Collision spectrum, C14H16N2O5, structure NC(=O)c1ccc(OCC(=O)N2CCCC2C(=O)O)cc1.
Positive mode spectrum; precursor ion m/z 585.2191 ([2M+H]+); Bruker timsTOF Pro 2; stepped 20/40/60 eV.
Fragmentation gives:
> 121.0289,15 <C7H5O2+>
> 128.0712,4 <C6H10NO2+>
> 150.0556,9 <C8H8NO2+>
> 156.0663,4 <C7H10NO3+>
> 219.1133,12 <C12H15N2O2+>
> 247.1084,12 <C13H15N2O3+>
> 276.0873,100 <C14H14NO5+>
> 293.1138,55 <C14H17N2O5+>
CCS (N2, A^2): 221.8
